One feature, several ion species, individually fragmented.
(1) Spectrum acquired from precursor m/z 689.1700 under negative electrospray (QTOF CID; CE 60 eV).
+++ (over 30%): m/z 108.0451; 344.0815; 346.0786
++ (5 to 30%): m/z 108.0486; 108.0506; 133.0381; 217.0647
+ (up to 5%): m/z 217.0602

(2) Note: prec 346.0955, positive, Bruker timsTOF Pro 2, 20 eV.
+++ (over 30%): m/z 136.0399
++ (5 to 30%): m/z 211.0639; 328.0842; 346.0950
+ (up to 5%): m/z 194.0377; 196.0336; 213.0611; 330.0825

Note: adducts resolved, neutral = 345.0886 from 689.1700 as [2M-H]-; 345.0882 from 346.0955 as [M+H]+.
Question: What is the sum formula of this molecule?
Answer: C17H16ClN3O3
Question: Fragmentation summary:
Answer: from the [M+H]+ precursor, 328.0842 C17H15ClN3O2+; 211.0639 C10H12ClN2O+; 194.0377 C10H9ClNO+; 136.0399 C7H6NO2+
Question: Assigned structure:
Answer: Cc1cc(=O)[nH]cc1C(=O)NC1CCN(c2ccccc2Cl)C1=O
